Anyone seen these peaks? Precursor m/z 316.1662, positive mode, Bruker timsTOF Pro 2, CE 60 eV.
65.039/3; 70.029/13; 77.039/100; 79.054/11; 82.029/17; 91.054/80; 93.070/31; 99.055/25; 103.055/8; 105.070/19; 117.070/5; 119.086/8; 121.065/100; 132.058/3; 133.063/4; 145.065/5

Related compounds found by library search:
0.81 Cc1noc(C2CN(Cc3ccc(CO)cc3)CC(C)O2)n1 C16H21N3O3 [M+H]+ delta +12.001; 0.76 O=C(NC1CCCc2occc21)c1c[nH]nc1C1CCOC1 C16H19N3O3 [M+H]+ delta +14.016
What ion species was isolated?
[M+H]+
State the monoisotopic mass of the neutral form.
315.1583
Possible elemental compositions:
C17H21N3O3 (+2.0 ppm), C14H25ClF3NO (+4.0 ppm), C15H20F3N3O (+9.8 ppm); 34 CHNOPSFCl formulas within 10 ppm
Anyone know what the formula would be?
C17H21N3O3
What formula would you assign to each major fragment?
121.065 C8H9O+; 91.054 C7H7+; 77.039 C6H5+
Substructures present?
urea; benzene ring
Elucidated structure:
Cc1ccc(CNC(=O)NCc2ccon2)c(OCC2CC2)c1
